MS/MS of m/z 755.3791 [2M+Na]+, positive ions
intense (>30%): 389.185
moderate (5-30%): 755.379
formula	C22H26N2O3
instrument	Bruker timsTOF Pro 2
collision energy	20 eV
ccs	265.1
